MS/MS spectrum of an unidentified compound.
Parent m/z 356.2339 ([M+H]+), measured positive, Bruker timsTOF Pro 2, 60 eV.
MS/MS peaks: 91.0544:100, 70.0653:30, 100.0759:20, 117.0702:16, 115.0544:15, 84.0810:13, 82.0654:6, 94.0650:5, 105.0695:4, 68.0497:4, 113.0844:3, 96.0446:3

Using [M+H]+, the arithmetic 356.2339 - 1.0073 gives 355.2266 Da for M.
The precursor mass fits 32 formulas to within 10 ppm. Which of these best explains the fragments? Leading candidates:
C18H30FN3O3 -1.4 ppm, 93%
C21H29N3O2 +1.8 ppm, 100%
C19H34NO3P -2.8 ppm, 93%
C14H26FN9O +6.2 ppm, 100%
C18H33N3O2S -7.7 ppm, 93%
Parsimony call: C21H29N3O2 (+1.8 ppm, RDBE 9) beats C14H26FN9O, which covers the fragments equally but needs more heteroatom kinds.
Taking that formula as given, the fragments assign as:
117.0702 C9H9+, loss of C12H21N3O2
115.0544 C9H7+, loss of C12H23N3O2
100.0759 C5H10NO+, loss of C16H20N2O
91.0544 C7H7+, loss of C14H23N3O2; benzyl/tropylium
84.0810 C5H10N+, loss of C16H20N2O2
82.0654 C5H8N+, loss of C16H22N2O2
70.0653 C4H8N+, loss of C17H22N2O2; pyrrolinium (proline/pyrrolidine immonium)
With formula C21H29N3O2, the structure that explains the spectrum is CN(C)Cc1cc(OC2CCN(CC(O)Cc3ccccc3)C2)ccn1.
